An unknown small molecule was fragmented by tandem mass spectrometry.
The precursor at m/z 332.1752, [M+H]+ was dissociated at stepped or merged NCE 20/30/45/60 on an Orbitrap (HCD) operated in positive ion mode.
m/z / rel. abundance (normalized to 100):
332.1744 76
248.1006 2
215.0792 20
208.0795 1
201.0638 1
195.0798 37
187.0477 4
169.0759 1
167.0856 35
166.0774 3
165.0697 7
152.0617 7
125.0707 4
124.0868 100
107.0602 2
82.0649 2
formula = C21H21N3O
smiles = Cc1cc(C)nc(NC(=O)CC(c2ccccc2)c2ccccc2)n1
name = N-(4,6-dimethylpyrimidin-2-yl)-3,3-diphenylpropanamide
